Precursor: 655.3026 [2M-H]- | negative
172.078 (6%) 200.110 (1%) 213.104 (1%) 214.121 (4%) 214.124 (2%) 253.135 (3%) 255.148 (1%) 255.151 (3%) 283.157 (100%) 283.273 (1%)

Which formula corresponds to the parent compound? C17H20N4O3
Annotated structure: Cc1ccc(C(=O)N2CCCC(n3cc(C(=O)O)nn3)C2)cc1C
Instrument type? Bruker timsTOF Pro 2
Energy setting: 20/40/60 eV combined
Collision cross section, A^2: 245.9
